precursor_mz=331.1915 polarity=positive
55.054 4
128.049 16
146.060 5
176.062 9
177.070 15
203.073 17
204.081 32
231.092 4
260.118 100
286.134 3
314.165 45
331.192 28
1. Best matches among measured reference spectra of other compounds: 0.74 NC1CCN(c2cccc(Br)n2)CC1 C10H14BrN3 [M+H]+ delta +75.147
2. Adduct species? [M+H]+
3. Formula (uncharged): C21H22N4
4. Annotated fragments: 314.165 C21H20N3+, 286.134 C19H16N3+, 260.118 C17H14N3+, 231.092 C16H11N2+, 55.054 C4H7+
5. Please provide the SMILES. NC1CCN(c2cnc(-c3ccccc3)c(-c3ccccc3)n2)CC1
6. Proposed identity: 1-(5,6-DIPHENYLPYRAZIN-2-YL)PIPERIDIN-4-AMINE
7. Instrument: Orbitrap ID-X, MSn scans merged into one pseudo-MS2
8. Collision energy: stepped or merged NCE 20/30/40/60
